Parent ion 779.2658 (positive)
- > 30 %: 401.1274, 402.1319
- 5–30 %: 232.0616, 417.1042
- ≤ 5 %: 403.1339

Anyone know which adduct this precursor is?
[2M+Na]+
Formula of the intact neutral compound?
C22H19FN2O3
Precursor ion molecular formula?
C44H38F2N4NaO6+
Major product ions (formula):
401.1274 C22H19FN2NaO3+
Which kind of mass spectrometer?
Bruker timsTOF Pro 2
CE:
20/40/60 eV combined
CCS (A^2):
272.9
